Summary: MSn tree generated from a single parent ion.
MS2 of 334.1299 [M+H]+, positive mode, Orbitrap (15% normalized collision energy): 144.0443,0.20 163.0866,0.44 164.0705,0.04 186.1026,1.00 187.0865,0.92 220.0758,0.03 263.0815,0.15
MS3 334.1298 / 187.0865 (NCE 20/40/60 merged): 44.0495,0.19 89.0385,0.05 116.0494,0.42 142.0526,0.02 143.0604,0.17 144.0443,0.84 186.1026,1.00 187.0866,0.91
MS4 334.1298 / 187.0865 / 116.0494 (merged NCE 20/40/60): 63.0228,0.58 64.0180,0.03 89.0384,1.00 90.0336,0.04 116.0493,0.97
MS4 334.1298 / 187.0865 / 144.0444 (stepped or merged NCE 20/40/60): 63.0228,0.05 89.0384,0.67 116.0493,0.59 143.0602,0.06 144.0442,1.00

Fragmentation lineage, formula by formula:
C18H16N5O2+, minus C7H5N3O gives C11H11N2O+, minus C3H5NO gives C8H6N+
C18H16N5O2+, minus C7H5N3O gives C11H11N2O+, minus C2H5N gives C9H6NO+
{"formula": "C18H15N5O2", "smiles": "O=C(NCCn1nnc2ccccc2c1=O)c1c[nH]c2ccccc12"}
